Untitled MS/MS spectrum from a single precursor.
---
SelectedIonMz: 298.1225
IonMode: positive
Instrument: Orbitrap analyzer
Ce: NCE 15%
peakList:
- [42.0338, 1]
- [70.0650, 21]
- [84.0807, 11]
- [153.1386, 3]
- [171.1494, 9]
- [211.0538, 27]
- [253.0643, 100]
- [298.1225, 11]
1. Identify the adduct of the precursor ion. [M+H]+
2. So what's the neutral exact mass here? 297.1147
3. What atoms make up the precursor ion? C13H20N3O3S+
4. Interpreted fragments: 253.0643 C11H13N2O3S+; 211.0538 C9H11N2O2S+; 171.1494 C9H19N2O+; 84.0807 C5H10N+; 70.0650 C4H8N+
5. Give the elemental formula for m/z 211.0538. C9H11N2O2S+
6. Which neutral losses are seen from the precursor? C2H7N (dimethylamine or ethylamine) to 253.0643
7. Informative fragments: 84.0807 = tetrahydropyridinium (piperidine type)
8. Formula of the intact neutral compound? C13H19N3O3S
9. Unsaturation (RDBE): 6
10. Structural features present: amide, piperidine, thiazole
11. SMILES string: CCNC(=O)CC1CCCCN1C(=O)c1csc(=O)[nH]1
